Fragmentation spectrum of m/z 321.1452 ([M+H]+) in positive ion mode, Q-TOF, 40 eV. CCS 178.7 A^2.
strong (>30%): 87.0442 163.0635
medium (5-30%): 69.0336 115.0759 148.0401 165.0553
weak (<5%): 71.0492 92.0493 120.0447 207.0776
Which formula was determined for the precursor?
C16H21N2O5+
Label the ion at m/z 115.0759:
C6H11O2+
To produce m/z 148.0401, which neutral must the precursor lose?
C8H15NO3
Elemental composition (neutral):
C16H20N2O5
SMILES:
CCOC1(c2nnc(-c3ccc(OC)c(OC)c3)o2)CCOC1
